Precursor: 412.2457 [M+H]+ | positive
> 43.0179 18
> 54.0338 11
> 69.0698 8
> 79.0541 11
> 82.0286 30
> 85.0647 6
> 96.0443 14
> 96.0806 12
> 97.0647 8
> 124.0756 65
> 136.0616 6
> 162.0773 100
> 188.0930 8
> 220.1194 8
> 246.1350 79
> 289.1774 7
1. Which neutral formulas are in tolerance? C23H32F3NO2 (-0.2 ppm), C21H29N7O2 (+0.4 ppm), C18H30FN7O3 (-2.4 ppm), C20H39ClFNO2S (+2.5 ppm); 26 CHNOPSFCl formulas within 5 ppm
2. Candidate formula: C21H29N7O2
3. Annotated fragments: 246.1350 C12H16N5O+, 162.0773 C7H8N5+, 124.0756 C7H10NO+, 96.0806 C6H10N+, 96.0443 C5H6NO+, 82.0286 C4H4NO+, 54.0338 C3H4N+, 43.0179 C2H3O+
4. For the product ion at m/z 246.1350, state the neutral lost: C9H14N2O
5. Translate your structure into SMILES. CC(C)c1ocnc1CN1CCN(c2ncnc3c2ncn3CC2CCCO2)CC1
6. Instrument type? Orbitrap ID-X
7. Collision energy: 60% (normalized)
